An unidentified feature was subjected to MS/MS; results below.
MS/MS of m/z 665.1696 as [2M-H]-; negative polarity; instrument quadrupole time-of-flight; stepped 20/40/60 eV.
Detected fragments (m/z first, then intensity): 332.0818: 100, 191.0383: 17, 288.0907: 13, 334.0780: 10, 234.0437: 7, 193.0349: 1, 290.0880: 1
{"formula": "C16H16ClN3O3", "smiles": "Cc1nn(-c2ccc(Cl)cc2)cc1C(=O)N1CCC(C(=O)O)C1"}
